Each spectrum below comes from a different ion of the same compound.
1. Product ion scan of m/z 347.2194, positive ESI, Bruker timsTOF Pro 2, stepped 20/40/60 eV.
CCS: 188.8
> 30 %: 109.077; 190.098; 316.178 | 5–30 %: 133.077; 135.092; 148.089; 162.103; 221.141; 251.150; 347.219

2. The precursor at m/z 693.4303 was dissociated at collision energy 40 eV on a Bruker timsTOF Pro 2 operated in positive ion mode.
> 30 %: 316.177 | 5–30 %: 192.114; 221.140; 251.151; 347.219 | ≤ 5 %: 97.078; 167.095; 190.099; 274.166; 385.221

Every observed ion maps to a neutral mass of 346.2121 from 347.2194 as [M+H]+, 346.2115 from 693.4303 as [2M+H]+.
Q: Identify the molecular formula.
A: C17H26N6O2
Q: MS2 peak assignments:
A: from the [2M+H]+ precursor, 347.219 C17H27N6O2+, 316.177 C16H22N5O2+, 251.151 C12H19N4O2+, 221.140 C11H17N4O+, 192.114 C10H14N3O+
Q: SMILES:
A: Cc1c(C2C(NCc3noc(C(C)(C)C)n3)CC(=O)N2C)cnn1C
